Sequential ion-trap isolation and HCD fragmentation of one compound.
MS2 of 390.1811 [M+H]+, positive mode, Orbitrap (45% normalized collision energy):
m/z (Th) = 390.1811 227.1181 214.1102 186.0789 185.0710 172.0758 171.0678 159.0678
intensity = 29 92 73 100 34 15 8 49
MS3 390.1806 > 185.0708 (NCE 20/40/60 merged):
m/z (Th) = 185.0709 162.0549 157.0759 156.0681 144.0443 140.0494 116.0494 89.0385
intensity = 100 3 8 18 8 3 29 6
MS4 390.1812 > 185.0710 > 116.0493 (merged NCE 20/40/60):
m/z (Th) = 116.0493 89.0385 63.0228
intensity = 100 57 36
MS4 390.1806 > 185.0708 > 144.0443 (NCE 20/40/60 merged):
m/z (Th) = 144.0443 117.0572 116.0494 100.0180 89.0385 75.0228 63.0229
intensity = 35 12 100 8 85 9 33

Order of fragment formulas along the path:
C23H24N3O3+ -(C12H15NO2)-> C11H9N2O+ -(C3H3NO)-> C8H6N+
C23H24N3O3+ -(C12H15NO2)-> C11H9N2O+ -(C2H3N)-> C9H6NO+
{"formula": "C23H23N3O3", "smiles": "CC(=O)c1ccc(NC(=O)COc2cccc3ccc(N4CCCC4)nc23)cc1"}
